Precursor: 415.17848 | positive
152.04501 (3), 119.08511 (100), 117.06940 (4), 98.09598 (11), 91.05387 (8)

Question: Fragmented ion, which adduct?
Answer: [M+H]+
Question: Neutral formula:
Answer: C21H26N4O3S
Question: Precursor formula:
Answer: C21H27N4O3S+
Question: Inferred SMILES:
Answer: Cc1ccc(C)c(Cn2nc3c(S(=O)(=O)N4CCCCCC4)cccn3c2=O)c1
Question: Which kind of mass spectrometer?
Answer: Orbitrap ID-X
Question: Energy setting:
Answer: NCE 60%
